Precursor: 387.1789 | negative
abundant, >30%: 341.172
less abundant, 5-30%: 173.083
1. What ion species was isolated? [M+HCOO]-
2. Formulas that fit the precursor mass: C17H22N6O2 (+0.8 ppm), C13H27FN2O7 (+1.4 ppm), C16H26F4O3 (-3.2 ppm), C16H32ClFO2S (+3.3 ppm), C16H27ClN4O2 (-4.5 ppm); 22 CHNOPSFCl formulas within 5 ppm
3. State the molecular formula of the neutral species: C17H22N6O2
4. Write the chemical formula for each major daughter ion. 341.172 C17H21N6O2-, 173.083 C9H9N4-
5. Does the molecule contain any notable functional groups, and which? lactam, urea, benzene ring
6. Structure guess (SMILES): Cc1nc(-c2cccc(NC(=O)NC(C)CN3CCCC3=O)c2)n[nH]1
7. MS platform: Orbitrap ID-X
8. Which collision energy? NCE 15
